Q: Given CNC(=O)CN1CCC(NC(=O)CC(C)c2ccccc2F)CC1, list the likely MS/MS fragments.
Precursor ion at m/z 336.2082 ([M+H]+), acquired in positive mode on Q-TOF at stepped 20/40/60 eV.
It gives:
strong (>30%): 336.2089 123.0609
medium (5-30%): 96.0811 155.1183 103.0546 277.1713 70.0655 172.1448 113.1075 234.1294 101.0714 109.0452
weak (<5%): 84.0810 77.0389 248.1451 124.0760
CCS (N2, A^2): 177.9
